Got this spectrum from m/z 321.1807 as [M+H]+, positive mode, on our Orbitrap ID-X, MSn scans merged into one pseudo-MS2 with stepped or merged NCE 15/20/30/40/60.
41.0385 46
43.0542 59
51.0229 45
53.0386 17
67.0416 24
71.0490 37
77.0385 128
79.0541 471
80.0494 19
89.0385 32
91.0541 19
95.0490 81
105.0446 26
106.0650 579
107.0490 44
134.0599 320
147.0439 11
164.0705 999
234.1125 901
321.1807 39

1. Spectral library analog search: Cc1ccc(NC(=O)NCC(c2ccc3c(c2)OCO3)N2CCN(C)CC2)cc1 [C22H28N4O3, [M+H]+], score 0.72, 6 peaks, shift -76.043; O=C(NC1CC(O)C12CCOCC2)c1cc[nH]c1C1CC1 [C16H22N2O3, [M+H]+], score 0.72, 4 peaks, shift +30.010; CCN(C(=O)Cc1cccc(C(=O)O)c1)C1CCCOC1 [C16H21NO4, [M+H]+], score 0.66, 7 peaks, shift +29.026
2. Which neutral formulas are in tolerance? C17H24N2O4 (-0.6 ppm), C12H24F4N2O3 (+3.5 ppm), C18H20N6 (-4.8 ppm), C8H23F3N8S (+4.9 ppm); 14 CHNOPSFCl formulas within 5 ppm
3. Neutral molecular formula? C17H24N2O4
4. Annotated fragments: 234.1125 C13H16NO3+, 164.0705 C9H10NO2+, 134.0599 C8H8NO+, 106.0650 C7H8N+, 79.0541 C6H7+
5. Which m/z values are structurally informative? 77.0385 = phenyl
6. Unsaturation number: 7
7. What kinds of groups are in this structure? amide, tertiary amine, benzene ring, morpholine
8. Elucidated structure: CC(C)C(=O)NCC(c1ccc2c(c1)OCO2)N1CCOCC1
